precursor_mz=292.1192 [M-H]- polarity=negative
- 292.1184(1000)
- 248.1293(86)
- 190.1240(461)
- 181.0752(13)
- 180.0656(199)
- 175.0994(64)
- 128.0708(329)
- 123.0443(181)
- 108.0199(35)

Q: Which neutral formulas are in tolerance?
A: C15H19NO5 (+0.5 ppm), C8H16FN7O4 (+5.8 ppm), C10H20ClF4N3 (-5.8 ppm), C14H20N3O2P (-9.7 ppm); 23 CHNOPSFCl formulas within 10 ppm
Q: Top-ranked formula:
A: C15H19NO5
Q: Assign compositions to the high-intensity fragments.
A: 248.1293 C14H18NO3-; 190.1240 C12H16NO-; 180.0656 C9H10NO3-; 128.0708 C6H10NO2-; 123.0443 C7H7O2-; 108.0199 C6H4O2-
Q: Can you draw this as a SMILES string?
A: COc1ccc(OCC(=O)N2CCCC(C(=O)O)C2)cc1
Q: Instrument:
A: Bruker timsTOF Pro 2
Q: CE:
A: 20 eV
Q: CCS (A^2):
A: 172.3
